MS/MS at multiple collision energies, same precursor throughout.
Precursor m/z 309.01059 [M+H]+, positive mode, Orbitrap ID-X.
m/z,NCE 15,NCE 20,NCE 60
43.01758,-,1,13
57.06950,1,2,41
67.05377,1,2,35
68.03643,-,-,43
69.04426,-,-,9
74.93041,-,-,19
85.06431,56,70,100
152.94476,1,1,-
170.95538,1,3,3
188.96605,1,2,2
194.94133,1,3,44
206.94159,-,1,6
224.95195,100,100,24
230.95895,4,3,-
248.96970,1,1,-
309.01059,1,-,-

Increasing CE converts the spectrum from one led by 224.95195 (C4H6IN2O+) to one led by 85.06431 (C5H9O+).
FRAGMENTS	224.95195 C4H6IN2O+, 194.94133 C3H4IN2+, 85.06431 C5H9O+, 68.03643 C3H4N2+, 67.05377 C5H7+, 57.06950 C4H9+, 43.01758 C2H3O+
FORMULA	C9H13IN2O2
SMILES	OCc1cn(C2CCCCO2)nc1I
